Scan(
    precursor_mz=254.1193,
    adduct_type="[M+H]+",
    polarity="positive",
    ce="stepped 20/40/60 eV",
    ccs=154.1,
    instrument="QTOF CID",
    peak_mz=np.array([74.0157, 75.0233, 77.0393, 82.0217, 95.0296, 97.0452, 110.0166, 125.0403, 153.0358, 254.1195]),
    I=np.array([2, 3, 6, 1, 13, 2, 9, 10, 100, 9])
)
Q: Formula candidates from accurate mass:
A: C13H16FNO3 (+2.4 ppm), C13H19NO2S (-6.4 ppm), C8H19N3O4S (+9.5 ppm); 15 CHNOPSFCl formulas within 10 ppm
Q: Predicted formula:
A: C13H16FNO3
Q: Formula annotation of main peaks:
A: 153.0358 C8H6FO2+; 125.0403 C7H6FO+; 110.0166 C6H3FO+; 95.0296 C6H4F+; 75.0233 C6H3+
Q: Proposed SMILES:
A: COc1ccc(C(=O)NCC2CCCO2)cc1F
Q: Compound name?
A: 3-fluoro-4-methoxy-N-[(oxolan-2-yl)methyl]benzamide
